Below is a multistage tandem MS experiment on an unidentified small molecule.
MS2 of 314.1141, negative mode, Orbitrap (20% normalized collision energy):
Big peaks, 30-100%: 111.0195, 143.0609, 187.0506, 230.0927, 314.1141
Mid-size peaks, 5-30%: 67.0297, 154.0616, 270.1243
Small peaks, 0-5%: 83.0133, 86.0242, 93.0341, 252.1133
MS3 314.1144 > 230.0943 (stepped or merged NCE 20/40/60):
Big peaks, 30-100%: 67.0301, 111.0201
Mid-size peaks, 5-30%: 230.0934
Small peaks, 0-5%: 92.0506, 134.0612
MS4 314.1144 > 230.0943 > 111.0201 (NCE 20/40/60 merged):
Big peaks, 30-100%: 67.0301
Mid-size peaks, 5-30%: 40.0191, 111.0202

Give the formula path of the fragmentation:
C16H16N3O4- -(C4H4O2)-> C12H12N3O2-
{"adduct": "[M-H]-", "formula": "C16H17N3O4", "smiles": "O=C(O)CC1CN(C(=O)c2cncn2-c2ccccc2)CCO1", "name": "2-[4-(1-phenyl-1H-imidazole-5-carbonyl)morpholin-2-yl]acetic acid"}
